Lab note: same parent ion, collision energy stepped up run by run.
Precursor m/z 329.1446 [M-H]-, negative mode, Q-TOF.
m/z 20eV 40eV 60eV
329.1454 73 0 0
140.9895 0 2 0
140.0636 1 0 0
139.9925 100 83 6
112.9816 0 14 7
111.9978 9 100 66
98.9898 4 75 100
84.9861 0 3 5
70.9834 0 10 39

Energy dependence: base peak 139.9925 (C4H2N3OS-) at low CE -> 98.9898 (C4H3OS-) at high CE.
{"fragments": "139.9925 C4H2N3OS-; 111.9978 C3H2N3S-; 98.9898 C4H3OS-; 70.9834 C2HNS-", "formula": "C17H22N4OS", "smiles": "Cc1ccc(CC2CCCN(C(=O)CSc3nnc[nH]3)C2)cc1"}
